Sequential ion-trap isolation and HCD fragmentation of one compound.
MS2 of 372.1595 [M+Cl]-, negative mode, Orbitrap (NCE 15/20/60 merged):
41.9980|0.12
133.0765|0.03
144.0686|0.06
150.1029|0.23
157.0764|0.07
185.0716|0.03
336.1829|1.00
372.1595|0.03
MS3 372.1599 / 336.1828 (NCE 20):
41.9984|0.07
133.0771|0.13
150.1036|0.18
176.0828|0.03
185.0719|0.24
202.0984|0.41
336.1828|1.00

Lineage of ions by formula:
C19H23ClN5O-, minus ClH gives C19H22N5O-
Deduce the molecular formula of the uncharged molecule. C19H23N5O
Proposed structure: CCc1nc2ccccc2n1CC(=O)N1CCCCC1c1ncc[nH]1
